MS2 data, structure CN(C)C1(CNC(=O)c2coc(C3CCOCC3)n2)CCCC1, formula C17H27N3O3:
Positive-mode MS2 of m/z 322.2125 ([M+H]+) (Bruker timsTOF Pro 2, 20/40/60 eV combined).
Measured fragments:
322.2129 / 100;
180.0667 / 55;
277.1549 / 48;
197.0931 / 48;
81.0707 / 12;
198.0838 / 12;
79.0550 / 6;
152.0717 / 5;
150.0561 / 5;
94.0660 / 3;
122.0610 / 3;
124.0767 / 2;
134.0612 / 2;
106.0661 / 2;
162.0565 / 2;
96.0816 / 2
Collision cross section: 185.4
